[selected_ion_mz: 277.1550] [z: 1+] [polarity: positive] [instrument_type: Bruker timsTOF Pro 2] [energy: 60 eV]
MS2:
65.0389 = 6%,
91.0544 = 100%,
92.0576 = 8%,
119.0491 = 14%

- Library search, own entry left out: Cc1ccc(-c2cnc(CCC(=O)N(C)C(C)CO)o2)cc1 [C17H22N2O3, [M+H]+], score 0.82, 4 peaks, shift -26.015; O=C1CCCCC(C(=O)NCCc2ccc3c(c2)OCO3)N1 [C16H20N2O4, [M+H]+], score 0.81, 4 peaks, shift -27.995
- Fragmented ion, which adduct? [M+H]+
- Which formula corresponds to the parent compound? C15H20N2O3
- Fragment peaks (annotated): 119.0491 C8H7O+, 91.0544 C7H7+, 65.0389 C5H5+
- Translate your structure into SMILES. Cc1ccccc1C(=O)NCC(=O)NC1CCCOC1
